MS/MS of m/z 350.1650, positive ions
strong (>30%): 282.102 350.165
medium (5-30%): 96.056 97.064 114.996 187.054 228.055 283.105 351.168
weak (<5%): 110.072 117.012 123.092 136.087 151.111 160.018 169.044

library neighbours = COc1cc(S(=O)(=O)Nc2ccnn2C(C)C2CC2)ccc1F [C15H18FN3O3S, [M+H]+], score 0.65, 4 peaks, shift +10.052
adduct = [M+H]+
neutral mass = 349.1572
formula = C16H23N5O2S
fragments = 282.102 C11H16N5O2S+, 114.996 C3H3N2OS+, 96.056 C4H6N3+
smiles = Cc1c(NS(=O)(=O)c2ccnn2C2CCC2)cnn1C1CCCC1
instrument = Bruker timsTOF Pro 2
collision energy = stepped 20/40/60 eV
ccs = 183.5
